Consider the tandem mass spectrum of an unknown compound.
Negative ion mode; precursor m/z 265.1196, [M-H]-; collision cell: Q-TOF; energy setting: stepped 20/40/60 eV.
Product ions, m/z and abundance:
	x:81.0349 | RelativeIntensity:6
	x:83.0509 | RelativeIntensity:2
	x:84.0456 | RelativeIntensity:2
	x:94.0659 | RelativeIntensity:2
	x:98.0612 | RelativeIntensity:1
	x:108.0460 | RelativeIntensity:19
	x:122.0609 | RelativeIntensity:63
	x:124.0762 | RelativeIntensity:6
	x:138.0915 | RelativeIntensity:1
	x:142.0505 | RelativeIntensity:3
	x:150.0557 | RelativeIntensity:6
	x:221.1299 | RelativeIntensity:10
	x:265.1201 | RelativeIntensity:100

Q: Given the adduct [M-H]-, what is the neutral mass? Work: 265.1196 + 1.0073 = 266.1269 Da.
Q: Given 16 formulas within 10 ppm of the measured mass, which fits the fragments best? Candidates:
C13H18N2O4 +0.8 ppm, 100%
C11H20F2N2OS +1.6 ppm, 87%
C7H19N6O3P +4.7 ppm, 100%
C11H15FN6O -8.5 ppm, 89%
Rather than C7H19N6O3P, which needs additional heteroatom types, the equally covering C13H18N2O4 is selected (+0.8 ppm, RDBE 6).
Peak-by-peak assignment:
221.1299 C12H17N2O2-, loss of carbon dioxide (CO2)
150.0557 C8H8NO2-, loss of C5H9NO2
142.0505 C6H8NO3-, loss of C7H9NO
124.0762 C7H10NO-, loss of C6H7NO3
122.0609 C7H8NO-, loss of C6H9NO3
108.0460 C6H6NO-, loss of C7H11NO3
81.0349 C5H5O-, loss of C8H12N2O3
The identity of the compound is c1(C2CC2)nc(C)c(C(=O)NC(C(=O)O)C(C)C)o1, formula C13H18N2O4.
Other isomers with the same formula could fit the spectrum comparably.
